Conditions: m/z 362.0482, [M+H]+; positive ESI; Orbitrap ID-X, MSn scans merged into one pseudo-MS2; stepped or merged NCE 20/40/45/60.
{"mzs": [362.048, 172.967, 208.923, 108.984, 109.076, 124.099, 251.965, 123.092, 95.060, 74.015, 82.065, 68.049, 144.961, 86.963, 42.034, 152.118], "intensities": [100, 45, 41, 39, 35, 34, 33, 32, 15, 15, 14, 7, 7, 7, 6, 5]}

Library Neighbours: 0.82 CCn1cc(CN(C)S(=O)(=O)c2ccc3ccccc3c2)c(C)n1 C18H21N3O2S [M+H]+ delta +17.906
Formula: C14H17Cl2N3O2S
Groups: sulfonamide, benzene ring, pyrazole, aryl chloride
Smiles: CCn1ncc(CN(C)S(=O)(=O)c2cc(Cl)ccc2Cl)c1C
